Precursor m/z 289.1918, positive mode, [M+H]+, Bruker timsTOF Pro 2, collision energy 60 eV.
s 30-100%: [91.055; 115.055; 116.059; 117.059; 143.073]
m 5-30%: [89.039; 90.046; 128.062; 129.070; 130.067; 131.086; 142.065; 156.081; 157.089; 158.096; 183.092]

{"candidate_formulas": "C17H24N2O2 (+2.6 ppm), C16H29ClO2 (-3.8 ppm), C12H22F2N6 (-10.0 ppm); 11 CHNOPSFCl formulas within 10 ppm", "formula": "C17H24N2O2", "fragments": "143.073 C10H9N+; 142.065 C10H8N+; 117.059 C8H7N+; 115.055 C9H7+; 91.055 C7H7+", "smiles": "COC1CC(CO)N(Cc2ccccc2C(C)(C)C#N)C1"}
